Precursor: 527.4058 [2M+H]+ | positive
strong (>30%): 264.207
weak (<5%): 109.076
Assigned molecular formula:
C15H25N3O
Q: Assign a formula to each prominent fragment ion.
264.207 C15H26N3O+
Annotated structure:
Cc1n[nH]c(C)c1CNC(=O)CC1CCCCC1C
Library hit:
N-[(3,5-dimethyl-1H-pyrazol-4-yl)methyl]-2-(2-methylcyclohexyl)acetamide
Instrument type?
Bruker timsTOF Pro 2
Energy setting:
20 eV
Collision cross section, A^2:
234.4
